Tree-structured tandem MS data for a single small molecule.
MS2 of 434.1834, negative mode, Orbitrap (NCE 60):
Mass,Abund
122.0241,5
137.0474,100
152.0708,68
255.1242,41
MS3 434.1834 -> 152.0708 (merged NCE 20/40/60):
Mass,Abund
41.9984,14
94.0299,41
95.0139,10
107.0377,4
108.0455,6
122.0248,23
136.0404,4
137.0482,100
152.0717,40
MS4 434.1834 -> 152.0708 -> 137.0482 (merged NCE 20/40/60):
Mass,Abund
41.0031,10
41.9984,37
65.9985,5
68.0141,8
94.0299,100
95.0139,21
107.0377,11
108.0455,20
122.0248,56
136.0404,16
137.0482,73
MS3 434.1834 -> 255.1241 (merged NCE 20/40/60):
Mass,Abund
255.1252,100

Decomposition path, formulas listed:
C23H24N5O4- -(C15H14N4O2)-> C8H10NO2- -(CH3)-> C7H7NO2-
C23H24N5O4- -(C9H9NO3)-> C14H15N4O-
{"adduct": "[M-H]-", "formula": "C23H25N5O4", "name": "3-(3,5-DIMETHOXYPHENYL)-1-{3-[6-(MORPHOLIN-4-YL)PYRIDAZIN-3-YL]PHENYL}UREA", "smiles": "COc1cc(NC(=O)Nc2cccc(-c3ccc(N4CCOCC4)nn3)c2)cc(OC)c1"}
